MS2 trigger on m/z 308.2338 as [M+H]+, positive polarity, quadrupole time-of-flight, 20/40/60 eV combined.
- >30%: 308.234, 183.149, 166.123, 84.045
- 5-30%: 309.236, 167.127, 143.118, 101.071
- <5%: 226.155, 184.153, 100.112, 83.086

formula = C17H29N3O2
groups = lactam, urea
smiles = O=C(NC1CCCCC1)NC1CC(=O)N(C2CCCCC2)C1
